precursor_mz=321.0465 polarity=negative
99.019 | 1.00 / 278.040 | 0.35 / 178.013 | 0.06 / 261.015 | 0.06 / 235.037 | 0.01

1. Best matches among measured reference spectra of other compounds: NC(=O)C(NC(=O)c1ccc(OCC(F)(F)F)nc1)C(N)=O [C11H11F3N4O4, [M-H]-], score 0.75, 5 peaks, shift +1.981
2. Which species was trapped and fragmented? [M-H]-
3. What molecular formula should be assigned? C13H11FN4O3S
4. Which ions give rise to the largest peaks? 278.040 C12H9FN3O2S-, 261.015 C12H6FN2O2S-, 178.013 C9H5FNS-, 99.019 C3H3N2O2-
5. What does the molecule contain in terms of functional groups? amide; benzene ring; thiazole; aryl fluoride
6. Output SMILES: NC(=O)C(NC(=O)c1cnc(-c2ccccc2F)s1)C(N)=O
7. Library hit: 2-{[2-(2-fluorophenyl)-1,3-thiazol-5-yl]formamido}propanediamide
8. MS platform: Bruker timsTOF Pro 2
9. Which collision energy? stepped 20/40/60 eV
10. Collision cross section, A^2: 184.1
